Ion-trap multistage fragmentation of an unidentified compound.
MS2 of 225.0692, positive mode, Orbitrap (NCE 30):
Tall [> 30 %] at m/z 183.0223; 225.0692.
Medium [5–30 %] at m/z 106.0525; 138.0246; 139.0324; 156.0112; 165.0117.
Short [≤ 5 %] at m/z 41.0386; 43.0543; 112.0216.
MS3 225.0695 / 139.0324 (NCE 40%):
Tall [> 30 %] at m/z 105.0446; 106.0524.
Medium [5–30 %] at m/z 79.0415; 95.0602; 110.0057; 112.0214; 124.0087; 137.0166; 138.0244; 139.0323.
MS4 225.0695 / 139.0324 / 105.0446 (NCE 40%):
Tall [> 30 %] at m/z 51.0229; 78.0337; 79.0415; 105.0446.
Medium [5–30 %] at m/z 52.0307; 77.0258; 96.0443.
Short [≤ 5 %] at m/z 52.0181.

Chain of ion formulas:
C10H13N2O2S+, minus C4H6O2 gives C6H7N2S+, minus H2S gives C6H5N2+
adduct	[M+H]+
formula	C10H12N2O2S
smiles	C(=O)(O)c1cc2c(C(C)C)nn(C)c2s1
